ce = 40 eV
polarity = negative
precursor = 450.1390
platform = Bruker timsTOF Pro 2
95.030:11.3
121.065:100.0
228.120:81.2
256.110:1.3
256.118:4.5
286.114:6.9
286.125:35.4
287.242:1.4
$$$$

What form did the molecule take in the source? [M+HCOO]-
Determine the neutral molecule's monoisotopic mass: 405.1410
Elemental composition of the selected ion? C22H25FNO6S-
Peak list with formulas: 286.125 C17H17FNO2-; 228.120 C15H15FN-; 121.065 C8H9O-
Any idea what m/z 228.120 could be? C15H15FN-
Name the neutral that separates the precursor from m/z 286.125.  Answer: C5H8O4S
Elemental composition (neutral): C21H24FNO4S
Compute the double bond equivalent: 10
What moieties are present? amide, benzene ring, aryl fluoride
What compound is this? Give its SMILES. Cc1cccc(OCC(=O)N(Cc2ccc(F)cc2)C2CCS(=O)(=O)C2)c1C
